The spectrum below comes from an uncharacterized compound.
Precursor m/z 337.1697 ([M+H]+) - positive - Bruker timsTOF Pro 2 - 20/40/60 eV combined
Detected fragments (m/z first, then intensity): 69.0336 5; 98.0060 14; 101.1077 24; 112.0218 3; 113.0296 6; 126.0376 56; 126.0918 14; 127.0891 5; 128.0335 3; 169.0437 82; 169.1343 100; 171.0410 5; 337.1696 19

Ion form [M+H]+; neutral M computed as 337.1697 - 1.0073 = 336.1624.
Filtering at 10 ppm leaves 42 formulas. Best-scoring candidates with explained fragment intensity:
C16H24N4O2S +1.3 ppm, 97%
C13H25FN4O3S -2.1 ppm, 97%
C14H29N2O3PS -3.6 ppm, 96%
Result: C16H24N4O2S (+1.3 ppm, RDBE 7). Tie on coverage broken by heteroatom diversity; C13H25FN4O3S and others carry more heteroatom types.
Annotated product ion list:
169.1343 C9H17N2O+, loss of C7H8N2OS
169.0437 C7H9N2OS+, loss of C9H16N2O
126.0918 C7H12NO+, loss of C9H13N3OS
126.0376 C6H8NS+, loss of C10H17N3O2
113.0296 C5H7NS+, loss of C11H18N3O2
112.0218 C5H6NS+, loss of C11H19N3O2
101.1077 C5H13N2+, loss of C11H12N2O2S
98.0060 C4H4NS+, loss of C12H21N3O2
69.0336 C4H5O+, loss of C12H20N4OS
Fragment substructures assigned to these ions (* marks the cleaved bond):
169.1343 *N1CCCN(C(=O)C2CC2)CC1
169.0437 *C(=O)NCC(C)c1nccs1
126.0376 *CC(C)c1nccs1
113.0296 *C(C)c1nccs1
Output: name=4-cyclopropanecarbonyl-N-[2-(1,3-thiazol-2-yl)propyl]-1,4-diazepane-1-carboxamide; formula=C16H24N4O2S; smiles=C(NC(=O)N1CCCN(C(=O)C2CC2)CC1)C(C)c1nccs1
